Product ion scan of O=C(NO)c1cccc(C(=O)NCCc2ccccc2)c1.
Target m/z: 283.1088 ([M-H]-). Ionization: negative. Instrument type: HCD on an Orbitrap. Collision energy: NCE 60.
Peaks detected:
41.998	100	CNO-
57.993	96	CNO2-
91.055	3	C7H7-
92.050	10	C6H6N-
108.045	9	C6H6NO-
117.045	3	C7H5N2-
119.037	4	C7H5NO-
120.045	4	C7H6NO-
